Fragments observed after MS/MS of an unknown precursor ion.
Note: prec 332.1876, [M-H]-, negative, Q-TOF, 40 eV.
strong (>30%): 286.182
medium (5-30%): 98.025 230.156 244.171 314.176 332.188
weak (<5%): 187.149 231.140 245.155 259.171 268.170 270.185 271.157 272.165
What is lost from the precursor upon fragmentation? H2O (water) to 314.176, CH2O2 (formic acid (or H2O + CO)) to 286.182. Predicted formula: C19H27NO4. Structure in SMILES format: CC(O)(CNC(=O)c1ccc2c(c1)C(C)(C)CCC2(C)C)C(=O)O.
